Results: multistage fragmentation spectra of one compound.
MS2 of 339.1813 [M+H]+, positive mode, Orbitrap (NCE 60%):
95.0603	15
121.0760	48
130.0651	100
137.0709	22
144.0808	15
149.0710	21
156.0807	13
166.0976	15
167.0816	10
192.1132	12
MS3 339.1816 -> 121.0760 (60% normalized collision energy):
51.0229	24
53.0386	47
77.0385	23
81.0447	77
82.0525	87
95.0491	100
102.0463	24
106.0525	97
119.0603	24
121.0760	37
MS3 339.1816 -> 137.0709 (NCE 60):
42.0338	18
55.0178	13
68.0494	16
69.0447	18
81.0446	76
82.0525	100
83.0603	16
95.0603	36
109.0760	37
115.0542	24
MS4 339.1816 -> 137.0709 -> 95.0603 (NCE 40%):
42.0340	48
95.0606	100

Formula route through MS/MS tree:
C19H23N4O2+ -(C12H14N2O2)-> C7H9N2+
C19H23N4O2+ -(C12H14N2O)-> C7H9N2O+ -(C2H2O)-> C5H7N2+
Q: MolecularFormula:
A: C19H22N4O2
Q: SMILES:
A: O=C(NC(CO)Cc1c[nH]c2ccccc12)C1CCc2nccn2C1
